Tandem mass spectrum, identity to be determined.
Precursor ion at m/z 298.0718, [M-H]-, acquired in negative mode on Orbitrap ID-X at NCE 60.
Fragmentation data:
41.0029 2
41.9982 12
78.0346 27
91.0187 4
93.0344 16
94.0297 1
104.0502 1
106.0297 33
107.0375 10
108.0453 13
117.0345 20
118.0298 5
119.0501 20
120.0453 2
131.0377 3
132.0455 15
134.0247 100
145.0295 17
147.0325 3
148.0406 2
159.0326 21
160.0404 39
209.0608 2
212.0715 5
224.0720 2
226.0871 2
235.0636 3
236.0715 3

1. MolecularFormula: C16H13NO5
2. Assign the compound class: Cinnamic acids and derivatives / Hydroxycinnamic acids and derivatives
3. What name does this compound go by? Avenanthramide A
4. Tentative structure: OC(=O)c1cc(O)ccc1NC(=O)C=Cc1ccc(O)cc1
5. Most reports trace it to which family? Poaceae
